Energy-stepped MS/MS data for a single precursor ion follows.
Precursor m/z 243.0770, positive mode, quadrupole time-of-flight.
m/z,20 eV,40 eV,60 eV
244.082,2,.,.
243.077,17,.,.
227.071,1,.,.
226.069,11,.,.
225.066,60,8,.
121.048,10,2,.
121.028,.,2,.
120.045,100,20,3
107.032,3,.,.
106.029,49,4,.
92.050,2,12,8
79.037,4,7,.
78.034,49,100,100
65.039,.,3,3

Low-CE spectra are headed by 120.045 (C7H6NO+); high-CE spectra are headed by 78.034 (C5H4N+).
- Adduct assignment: [M+H]+
- Label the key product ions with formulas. 225.066 C13H9N2O2+, 120.045 C7H6NO+, 106.029 C6H4NO+, 92.050 C6H6N+, 78.034 C5H4N+
- What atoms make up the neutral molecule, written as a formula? C13H10N2O3
- Structure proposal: c1ccnc(C(=O)Nc2ccc(C(=O)O)cc2)c1
- What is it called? 4-(pyridine-2-amido)benzoic acid
